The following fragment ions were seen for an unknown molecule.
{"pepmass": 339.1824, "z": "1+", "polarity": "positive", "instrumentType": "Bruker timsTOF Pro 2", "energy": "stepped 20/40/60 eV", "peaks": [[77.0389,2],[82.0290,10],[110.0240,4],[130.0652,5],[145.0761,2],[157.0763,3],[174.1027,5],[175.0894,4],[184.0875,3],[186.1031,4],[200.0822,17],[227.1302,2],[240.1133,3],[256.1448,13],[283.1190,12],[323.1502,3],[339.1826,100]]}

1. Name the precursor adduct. [M+H]+
2. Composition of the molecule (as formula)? C19H22N4O2
3. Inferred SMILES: Cc1c(C(C)(C)C)nn(-c2ccccc2)c1NC(=O)c1cc(C)no1
4. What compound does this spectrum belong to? N-(3-tert-butyl-4-methyl-1-phenyl-1H-pyrazol-5-yl)-3-methyl-1,2-oxazole-5-carboxamide
